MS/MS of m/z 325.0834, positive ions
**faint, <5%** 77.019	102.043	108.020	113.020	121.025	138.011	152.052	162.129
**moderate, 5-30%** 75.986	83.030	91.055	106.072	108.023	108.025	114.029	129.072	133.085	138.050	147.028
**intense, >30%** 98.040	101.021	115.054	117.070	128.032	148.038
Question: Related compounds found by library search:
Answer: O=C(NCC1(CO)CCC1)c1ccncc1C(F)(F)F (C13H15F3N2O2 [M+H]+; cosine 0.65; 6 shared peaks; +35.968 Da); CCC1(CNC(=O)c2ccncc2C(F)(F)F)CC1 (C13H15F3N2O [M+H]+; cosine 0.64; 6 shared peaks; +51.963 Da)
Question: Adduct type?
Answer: [M+H]+
Question: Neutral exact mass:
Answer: 324.0755
Question: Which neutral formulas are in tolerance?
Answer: C12H15F3N2O3S (+1.8 ppm), C14H16ClF3O3 (+6.5 ppm), C9H16N4O7S (+6.6 ppm); 86 CHNOPSFCl formulas within 10 ppm
Question: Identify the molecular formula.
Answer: C12H15F3N2O3S
Question: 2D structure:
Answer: CCCCS(=O)(=O)NCC(=O)Nc1ccc(F)c(F)c1F
Question: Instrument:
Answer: Bruker timsTOF Pro 2
Question: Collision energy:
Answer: 60 eV
Question: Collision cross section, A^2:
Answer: 171.9
